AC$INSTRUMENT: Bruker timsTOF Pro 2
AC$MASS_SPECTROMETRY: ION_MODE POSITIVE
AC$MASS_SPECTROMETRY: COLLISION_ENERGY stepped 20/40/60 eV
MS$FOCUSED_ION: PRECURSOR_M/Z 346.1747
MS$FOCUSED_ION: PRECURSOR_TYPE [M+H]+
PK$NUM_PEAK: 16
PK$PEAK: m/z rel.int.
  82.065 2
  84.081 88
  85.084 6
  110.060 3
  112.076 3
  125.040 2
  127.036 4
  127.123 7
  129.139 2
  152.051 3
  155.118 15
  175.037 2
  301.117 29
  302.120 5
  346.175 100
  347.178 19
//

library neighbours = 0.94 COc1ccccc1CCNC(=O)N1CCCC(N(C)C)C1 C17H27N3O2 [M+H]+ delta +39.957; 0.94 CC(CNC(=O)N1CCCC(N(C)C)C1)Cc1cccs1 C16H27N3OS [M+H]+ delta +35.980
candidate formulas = C16H22F3N3O2 (+2.9 ppm), C9H25FN7O4P (-4.5 ppm), C9H19F4N9O (+7.4 ppm); 47 CHNOPSFCl formulas within 10 ppm
formula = C16H22F3N3O2
fragments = 301.117 C14H16F3N2O2+; 155.118 C8H15N2O+; 127.123 C7H15N2+; 127.036 C7H5F2+; 84.081 C5H10N+
diagnostic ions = 84.081 = tetrahydropyridinium (piperidine type)
groups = tertiary amine; urea; benzene ring; piperidine; aryl fluoride
smiles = CN(C)C1CCCN(C(=O)NCc2c(F)cccc2OC(F)F)C1
